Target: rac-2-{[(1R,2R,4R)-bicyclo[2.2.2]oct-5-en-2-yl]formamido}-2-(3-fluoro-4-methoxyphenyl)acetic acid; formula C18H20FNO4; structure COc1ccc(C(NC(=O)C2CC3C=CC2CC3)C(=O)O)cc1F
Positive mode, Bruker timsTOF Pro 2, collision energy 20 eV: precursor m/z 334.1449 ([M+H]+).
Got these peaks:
|| peak || m/z || intensity ||
|| 1 || 334.1452 || 50 ||
|| 2 || 288.1400 || 7 ||
|| 3 || 200.0720 || 4 ||
|| 4 || 183.0455 || 100 ||
|| 5 || 155.0508 || 3 ||
|| 6 || 154.0670 || 10 ||
|| 7 || 152.1073 || 39 ||
|| 8 || 135.0808 || 24 ||
|| 9 || 107.0858 || 83 ||
|| 10 || 79.0546 || 14 ||
CCS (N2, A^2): 180.1
